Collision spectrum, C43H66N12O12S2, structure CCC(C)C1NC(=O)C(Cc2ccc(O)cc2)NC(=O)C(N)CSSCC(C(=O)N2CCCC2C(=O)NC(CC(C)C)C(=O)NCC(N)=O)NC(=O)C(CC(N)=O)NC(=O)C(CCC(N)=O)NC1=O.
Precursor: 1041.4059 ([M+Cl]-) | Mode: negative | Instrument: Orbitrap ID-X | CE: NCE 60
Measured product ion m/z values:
186.124 100 C8H16N3O2-
265.166 94
222.124 80
127.051 57
151.087 57
169.097 55
283.176 50
73.040 48 C2H5N2O-
119.050 44
212.103 36
168.113 35
99.019 35 C3H3N2O2-
96.008 35
155.082 31
113.071 30
257.161 29
